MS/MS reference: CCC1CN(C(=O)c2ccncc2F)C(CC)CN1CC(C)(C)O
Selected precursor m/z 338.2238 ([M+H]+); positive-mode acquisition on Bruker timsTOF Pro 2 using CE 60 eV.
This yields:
(69.013,4)|(76.018,8) "C5H2N+"|(82.065,2) "C5H8N+"|(84.081,4) "C5H10N+"|(96.024,50) "C5H3FN+"|(98.040,3) "C5H5FN+"|(123.036,3) "C6H4FN2+"|(124.020,100) "C6H3FNO+"|(141.046,3) "C6H6FN2O+"|(147.091,2) "C9H11N2+"
CCS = 179.4
